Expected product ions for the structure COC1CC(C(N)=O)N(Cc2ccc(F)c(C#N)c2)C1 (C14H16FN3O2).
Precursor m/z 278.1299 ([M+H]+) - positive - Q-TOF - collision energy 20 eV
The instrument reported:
134.041; 6% = C8H5FN+
201.083; 14% = C12H10FN2+
233.109; 100% = C13H14FN2O+
278.131; 6% = C14H17FN3O2+
CCS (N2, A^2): 166.2
